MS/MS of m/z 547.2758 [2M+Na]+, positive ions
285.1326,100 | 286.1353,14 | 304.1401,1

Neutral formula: C13H18N4O2. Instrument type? Bruker timsTOF Pro 2. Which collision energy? stepped 20/40/60 eV. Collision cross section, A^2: 246.8.
